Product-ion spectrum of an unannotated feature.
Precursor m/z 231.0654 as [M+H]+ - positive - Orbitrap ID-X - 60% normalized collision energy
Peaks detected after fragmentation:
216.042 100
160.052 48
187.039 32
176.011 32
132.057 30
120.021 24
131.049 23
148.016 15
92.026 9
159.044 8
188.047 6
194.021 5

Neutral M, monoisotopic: 230.0579. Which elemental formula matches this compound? C13H10O4. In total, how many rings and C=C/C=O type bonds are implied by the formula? 9. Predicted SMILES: COc1c2ccoc2cc2oc(C)cc(=O)c12. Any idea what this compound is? Visnagin. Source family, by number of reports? Apiaceae.
